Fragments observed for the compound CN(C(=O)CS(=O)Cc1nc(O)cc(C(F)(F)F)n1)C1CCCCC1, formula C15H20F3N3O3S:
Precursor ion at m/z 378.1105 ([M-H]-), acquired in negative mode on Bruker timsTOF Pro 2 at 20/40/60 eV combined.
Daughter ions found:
BIG PEAKS | 177.0281 [C6H4F3N2O-]
MID-SIZE PEAKS | 136.0017
SMALL PEAKS | 177.1081
CCS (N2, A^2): 179.4
